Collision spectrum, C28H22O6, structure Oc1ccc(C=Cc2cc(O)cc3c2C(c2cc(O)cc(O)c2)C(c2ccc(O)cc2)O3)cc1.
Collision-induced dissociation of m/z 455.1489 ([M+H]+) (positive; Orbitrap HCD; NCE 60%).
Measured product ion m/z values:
107.049   100
181.065   18
199.075   16
239.070   14
197.060   12
169.065   11
133.028   9
153.070   8
